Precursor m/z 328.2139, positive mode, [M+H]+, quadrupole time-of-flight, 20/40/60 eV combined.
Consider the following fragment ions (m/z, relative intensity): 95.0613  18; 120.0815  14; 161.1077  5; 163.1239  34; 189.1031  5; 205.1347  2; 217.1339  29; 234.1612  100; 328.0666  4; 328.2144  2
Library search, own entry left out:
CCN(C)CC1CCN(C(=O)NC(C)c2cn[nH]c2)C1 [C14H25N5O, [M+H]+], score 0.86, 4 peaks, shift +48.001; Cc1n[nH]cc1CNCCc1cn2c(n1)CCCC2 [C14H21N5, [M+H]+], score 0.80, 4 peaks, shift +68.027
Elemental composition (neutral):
C18H25N5O
List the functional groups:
amide, secondary amine, aniline nitrogen, benzene ring, piperazine, pyrazole
Structure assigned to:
3-{[(3-methyl-1H-pyrazol-4-yl)methyl]amino}-1-(4-phenylpiperazin-1-yl)propan-1-one
Report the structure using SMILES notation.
Cc1n[nH]cc1CNCCC(=O)N1CCN(c2ccccc2)CC1
